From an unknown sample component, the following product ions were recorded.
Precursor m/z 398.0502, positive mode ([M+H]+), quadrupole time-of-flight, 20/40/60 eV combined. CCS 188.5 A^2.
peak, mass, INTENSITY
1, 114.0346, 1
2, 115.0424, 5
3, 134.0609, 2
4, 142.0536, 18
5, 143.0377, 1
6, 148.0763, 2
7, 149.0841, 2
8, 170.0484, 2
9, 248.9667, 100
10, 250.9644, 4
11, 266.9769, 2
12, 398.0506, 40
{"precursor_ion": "C19H17BrN3O2+", "formula": "C19H16BrN3O2", "groups": "amide; methoxy; benzene ring; pyrazole; aryl bromide", "smiles": "COc1ccc2c(c1)CCN2C(=O)c1ccn(-c2cccc(Br)c2)n1", "name": "1-[1-(3-bromophenyl)-1H-pyrazole-3-carbonyl]-5-methoxy-2,3-dihydro-1H-indole"}
